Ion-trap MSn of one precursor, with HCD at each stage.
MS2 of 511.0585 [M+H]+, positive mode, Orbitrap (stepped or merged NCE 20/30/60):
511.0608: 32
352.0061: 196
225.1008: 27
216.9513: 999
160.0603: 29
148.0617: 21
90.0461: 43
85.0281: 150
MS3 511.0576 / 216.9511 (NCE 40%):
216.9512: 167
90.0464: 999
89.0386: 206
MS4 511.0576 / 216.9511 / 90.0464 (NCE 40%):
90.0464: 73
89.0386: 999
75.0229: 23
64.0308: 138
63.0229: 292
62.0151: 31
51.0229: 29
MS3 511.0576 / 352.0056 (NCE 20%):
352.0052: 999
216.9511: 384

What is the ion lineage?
C18H20IN6O4+, minus C11H14N6O4 gives C7H6I+, minus I gives C7H6+
C18H20IN6O4+, minus C6H9NO4 gives C12H11IN5+
Give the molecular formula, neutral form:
C18H19IN6O4
Into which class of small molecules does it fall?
Purine nucleosides
Elucidated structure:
CNC(=O)C1OC(n2cnc3c(NCc4cccc(I)c4)ncnc32)C(O)C1O
Identify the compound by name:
Ib-meca
